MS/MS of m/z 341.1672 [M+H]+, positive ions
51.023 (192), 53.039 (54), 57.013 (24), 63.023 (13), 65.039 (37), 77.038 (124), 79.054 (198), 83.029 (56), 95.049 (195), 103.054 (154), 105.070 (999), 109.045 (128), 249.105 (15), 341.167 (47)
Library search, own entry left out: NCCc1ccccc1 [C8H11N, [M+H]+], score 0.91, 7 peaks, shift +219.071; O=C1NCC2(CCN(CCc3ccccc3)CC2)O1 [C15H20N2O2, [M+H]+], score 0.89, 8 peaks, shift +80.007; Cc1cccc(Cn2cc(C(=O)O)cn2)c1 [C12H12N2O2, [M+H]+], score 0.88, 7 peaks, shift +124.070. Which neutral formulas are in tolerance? C17H22F2N2O3 (+0.2 ppm), C22H25ClO (+1.6 ppm), C19H26ClFO2 (-1.8 ppm), C20H21FN2O2 (+3.6 ppm), C13H29N2O4PS (+4.0 ppm); 23 CHNOPSFCl formulas within 5 ppm. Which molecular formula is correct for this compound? C20H21FN2O2. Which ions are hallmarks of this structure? 109.045 = fluorobenzyl, 77.038 = phenyl. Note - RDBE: 11. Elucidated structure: Cc1ccc(CN2CC(C(=O)CNc3ccc(F)cc3)CC2=O)cc1. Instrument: Orbitrap ID-X, MSn scans merged into one pseudo-MS2. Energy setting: NCE 20/30/40/60 merged.
